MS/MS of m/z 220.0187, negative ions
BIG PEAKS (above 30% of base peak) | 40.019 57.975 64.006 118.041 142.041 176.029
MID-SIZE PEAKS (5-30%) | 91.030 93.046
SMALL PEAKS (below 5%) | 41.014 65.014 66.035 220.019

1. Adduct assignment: [M-H]-
2. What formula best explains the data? C9H7N3O2S
3. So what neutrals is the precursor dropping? CO2 (carbon dioxide) to 176.029
4. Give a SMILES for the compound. O=C(O)c1csc(Nc2ccccn2)n1
5. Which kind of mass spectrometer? Orbitrap ID-X, MSn scans merged into one pseudo-MS2
6. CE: NCE 15/20/40/60 merged
